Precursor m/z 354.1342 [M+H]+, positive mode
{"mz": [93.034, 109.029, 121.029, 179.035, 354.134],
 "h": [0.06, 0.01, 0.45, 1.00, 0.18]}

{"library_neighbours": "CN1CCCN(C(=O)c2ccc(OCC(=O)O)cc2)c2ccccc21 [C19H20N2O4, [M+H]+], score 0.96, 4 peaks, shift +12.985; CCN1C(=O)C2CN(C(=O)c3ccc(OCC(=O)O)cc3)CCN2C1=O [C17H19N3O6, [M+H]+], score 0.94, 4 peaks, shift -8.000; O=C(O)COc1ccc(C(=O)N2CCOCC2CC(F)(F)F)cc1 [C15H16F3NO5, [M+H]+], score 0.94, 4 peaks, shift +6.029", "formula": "C20H19NO5", "fragments": "179.035 C9H7O4+, 121.029 C7H5O2+, 93.034 C6H5O+", "smiles": "O=C(O)COc1ccc(C(=O)N2CCC3(C2)OCc2ccccc23)cc1", "instrument": "Bruker timsTOF Pro 2", "collision_energy": "20/40/60 eV combined", "ccs": "189.4"}
